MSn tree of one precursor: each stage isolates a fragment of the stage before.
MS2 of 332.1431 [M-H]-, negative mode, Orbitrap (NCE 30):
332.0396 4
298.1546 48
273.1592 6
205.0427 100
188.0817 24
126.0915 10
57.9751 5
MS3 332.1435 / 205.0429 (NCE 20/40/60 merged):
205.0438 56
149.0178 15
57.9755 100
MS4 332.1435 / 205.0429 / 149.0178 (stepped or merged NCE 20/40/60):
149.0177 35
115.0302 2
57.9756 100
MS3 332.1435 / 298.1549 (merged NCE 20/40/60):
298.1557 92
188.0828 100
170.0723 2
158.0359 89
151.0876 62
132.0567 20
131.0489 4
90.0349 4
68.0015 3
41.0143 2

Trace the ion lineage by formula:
C17H22N3O2S-, minus C7H13NO gives C10H9N2OS-, minus C3H4O gives C7H5N2S-
C17H22N3O2S-, minus H2S gives C17H20N3O2-
formula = C17H23N3O2S
smiles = CCC(=O)Nc1cccc(NC(=S)NC(=O)C2CCCCC2)c1
name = N-{[3-(propanoylamino)phenyl]carbamothioyl}cyclohexanecarboxamide
